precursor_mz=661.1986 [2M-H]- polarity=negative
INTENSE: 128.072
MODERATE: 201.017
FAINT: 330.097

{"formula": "C15H16F3NO4", "smiles": "O=C(O)C1CCN(C(=O)Cc2ccc(OC(F)(F)F)cc2)CC1", "name": "1-{2-[4-(trifluoromethoxy)phenyl]acetyl}piperidine-4-carboxylic acid", "instrument": "Bruker timsTOF Pro 2", "collision_energy": "60 eV", "ccs": "252.9"}
